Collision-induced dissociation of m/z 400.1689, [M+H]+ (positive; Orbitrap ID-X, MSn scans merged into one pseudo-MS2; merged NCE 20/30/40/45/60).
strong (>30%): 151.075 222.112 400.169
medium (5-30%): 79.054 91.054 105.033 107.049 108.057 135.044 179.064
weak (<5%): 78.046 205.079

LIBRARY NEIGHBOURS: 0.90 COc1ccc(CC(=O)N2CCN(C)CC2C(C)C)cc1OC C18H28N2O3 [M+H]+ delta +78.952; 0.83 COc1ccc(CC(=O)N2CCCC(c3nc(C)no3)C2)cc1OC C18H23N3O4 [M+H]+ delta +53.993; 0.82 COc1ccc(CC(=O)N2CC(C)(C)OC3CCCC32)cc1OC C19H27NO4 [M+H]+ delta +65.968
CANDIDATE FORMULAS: C21H25N3O3S (-0.1 ppm), C22H18FN7 (+2.1 ppm), C16H28F3N3OS2 (-2.4 ppm); 56 CHNOPSFCl formulas within 5 ppm
FORMULA: C21H25N3O3S
SMILES: COc1ccc(CC(=O)NCCn2nc(C)c(-c3ccsc3)c2C)cc1OC
